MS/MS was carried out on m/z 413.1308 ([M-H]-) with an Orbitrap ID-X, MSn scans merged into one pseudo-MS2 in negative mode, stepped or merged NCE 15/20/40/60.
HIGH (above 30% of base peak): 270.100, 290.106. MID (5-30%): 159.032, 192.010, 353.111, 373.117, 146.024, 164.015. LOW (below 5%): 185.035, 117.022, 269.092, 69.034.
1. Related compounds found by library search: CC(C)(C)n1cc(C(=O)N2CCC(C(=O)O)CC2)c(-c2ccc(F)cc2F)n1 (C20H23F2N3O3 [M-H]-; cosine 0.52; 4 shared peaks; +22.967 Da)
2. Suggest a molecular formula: C17H20F6N2O3
3. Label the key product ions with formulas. 373.117 C17H17F4N2O3-; 353.111 C17H16F3N2O3-; 69.034 C4H5O-
4. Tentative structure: O=C(NCC1CCCCN1)c1cc(OCC(F)(F)F)ccc1OCC(F)(F)F
5. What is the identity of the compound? flecainide
